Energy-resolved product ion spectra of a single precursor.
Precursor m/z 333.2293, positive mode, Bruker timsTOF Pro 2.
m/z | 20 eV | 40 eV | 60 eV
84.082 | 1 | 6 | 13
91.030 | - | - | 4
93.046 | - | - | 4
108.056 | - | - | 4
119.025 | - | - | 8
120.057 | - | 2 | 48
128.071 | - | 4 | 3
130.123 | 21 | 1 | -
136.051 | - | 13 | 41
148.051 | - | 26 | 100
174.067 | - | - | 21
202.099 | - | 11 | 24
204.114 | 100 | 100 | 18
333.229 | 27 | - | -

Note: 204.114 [C11H14N3O+] is the top peak at low CE, replaced by 148.051 [C7H6N3O+] once the energy is high.
{"adduct": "[M+H]+", "formula": "C18H28N4O2", "smiles": "CCOC1CCCN(C(=O)Nc2cccnc2N2CCCCC2)C1"}
